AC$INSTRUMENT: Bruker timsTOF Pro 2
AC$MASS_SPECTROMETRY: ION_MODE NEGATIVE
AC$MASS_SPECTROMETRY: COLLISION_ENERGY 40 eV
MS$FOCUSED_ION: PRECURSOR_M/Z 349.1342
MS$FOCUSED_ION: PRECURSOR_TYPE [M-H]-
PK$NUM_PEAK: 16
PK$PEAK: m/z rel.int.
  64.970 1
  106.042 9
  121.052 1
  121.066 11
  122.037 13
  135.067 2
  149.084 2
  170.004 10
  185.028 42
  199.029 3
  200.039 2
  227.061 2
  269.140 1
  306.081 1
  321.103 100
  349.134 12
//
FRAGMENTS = 321.103 C14H17N4O3S-; 185.028 C8H9O3S-; 121.066 C8H9O-
FORMULA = C16H22N4O3S
RDBE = 8
GROUPS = methoxy; sulfonamide; benzene ring
NAME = N-[(5-cyclobutyl-4-methyl-4H-1,2,4-triazol-3-yl)methyl]-4-methoxy-2-methylbenzene-1-sulfonamide
SMILES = COc1ccc(S(=O)(=O)NCc2nnc(C3CCC3)n2C)c(C)c1
